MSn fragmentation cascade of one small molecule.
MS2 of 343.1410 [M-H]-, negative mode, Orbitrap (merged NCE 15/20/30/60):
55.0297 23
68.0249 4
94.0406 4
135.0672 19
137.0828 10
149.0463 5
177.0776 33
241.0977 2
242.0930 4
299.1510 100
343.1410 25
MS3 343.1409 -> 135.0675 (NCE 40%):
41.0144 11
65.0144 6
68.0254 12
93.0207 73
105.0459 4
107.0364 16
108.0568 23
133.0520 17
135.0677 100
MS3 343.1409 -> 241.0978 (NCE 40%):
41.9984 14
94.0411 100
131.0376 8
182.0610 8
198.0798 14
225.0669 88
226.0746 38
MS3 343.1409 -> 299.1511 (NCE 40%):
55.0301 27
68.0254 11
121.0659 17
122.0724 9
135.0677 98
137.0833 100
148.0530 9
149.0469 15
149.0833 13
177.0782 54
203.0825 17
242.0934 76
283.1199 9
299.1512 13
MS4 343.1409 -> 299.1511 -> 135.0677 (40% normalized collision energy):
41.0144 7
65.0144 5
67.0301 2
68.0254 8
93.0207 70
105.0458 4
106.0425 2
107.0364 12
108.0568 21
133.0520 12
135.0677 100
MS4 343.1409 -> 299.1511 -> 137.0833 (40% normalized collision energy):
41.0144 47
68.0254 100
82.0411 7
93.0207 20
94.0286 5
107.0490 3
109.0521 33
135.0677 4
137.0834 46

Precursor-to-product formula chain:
C17H19N4O4- -(C11H12O4)-> C6H7N4-
C17H19N4O4- -(CO2)-> C16H19N4O2- -(C10H12O2)-> C6H7N4-
C17H19N4O4- -(CO2)-> C16H19N4O2- -(C10H10O2)-> C6H9N4-
{"formula": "C17H20N4O4", "smiles": "COc1cc(C)c(C(=O)N2CCCC2c2nncn2C)cc1C(=O)O"}
